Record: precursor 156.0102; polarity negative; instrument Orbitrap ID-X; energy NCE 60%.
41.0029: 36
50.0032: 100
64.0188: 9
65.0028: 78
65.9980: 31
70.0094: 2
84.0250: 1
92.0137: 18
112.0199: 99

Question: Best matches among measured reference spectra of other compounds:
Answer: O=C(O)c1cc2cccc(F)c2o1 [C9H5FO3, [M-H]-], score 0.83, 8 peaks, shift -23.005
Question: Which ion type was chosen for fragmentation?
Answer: [M-H]-
Question: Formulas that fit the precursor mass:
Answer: C6H4FNO3 (-0.3 ppm), C3H9Cl2N3 (+0.8 ppm), C4H6F3NS (+1.1 ppm)
Question: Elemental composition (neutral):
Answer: C6H4FNO3
Question: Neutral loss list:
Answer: CO2 (carbon dioxide) to 112.0199
Question: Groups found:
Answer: carboxylic acid, pyridine, aryl fluoride
Question: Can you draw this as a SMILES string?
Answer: c1(C(=O)O)c[nH]cc(F)c1=O
